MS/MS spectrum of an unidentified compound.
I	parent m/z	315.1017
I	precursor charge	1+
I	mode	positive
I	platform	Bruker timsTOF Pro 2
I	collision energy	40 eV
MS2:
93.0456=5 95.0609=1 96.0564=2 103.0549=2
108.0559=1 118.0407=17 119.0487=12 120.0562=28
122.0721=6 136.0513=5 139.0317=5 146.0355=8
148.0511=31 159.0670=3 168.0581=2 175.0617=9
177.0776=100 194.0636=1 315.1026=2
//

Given [M+H]+, one obtains M = 315.1017 - 1.0073 = 314.0944 Da.
Only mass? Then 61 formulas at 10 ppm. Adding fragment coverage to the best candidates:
C11H12F2N6O3 +1.7 ppm, 100%
C14H14N6OS -1.8 ppm, 100%
C15H20Cl2N2O -2.7 ppm, 100%
C16H15ClN4O +3.1 ppm, 99%
C16H15ClN4O and C11H12F2N6O3 tie on the fragments. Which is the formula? C16H15ClN4O (+3.1 ppm, RDBE 11).
Main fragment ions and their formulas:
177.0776 C8H9N4O+, loss of C8H7Cl
175.0617 C8H7N4O+, loss of C8H9Cl
159.0670 C8H7N4+, loss of C8H9ClO
148.0511 C7H6N3O+, loss of C9H10ClN
146.0355 C7H4N3O+, loss of C9H12ClN
139.0317 C8H8Cl+, loss of C8H8N4O
120.0562 C6H6N3+, loss of C10H10ClNO
118.0407 C6H4N3+, loss of C10H12ClNO
Substructures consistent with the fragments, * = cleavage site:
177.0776 *N(C)C(=O)c1ccc2nncn2c1
175.0617 *N(C)C(=O)c1ccc2nncn2c1
148.0511 *C(=O)c1ccc2nncn2c1
146.0355 *C(=O)c1ccc2nncn2c1
Result: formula C16H15ClN4O, SMILES CC(c1ccc(Cl)cc1)N(C)C(=O)c1ccc2nncn2c1
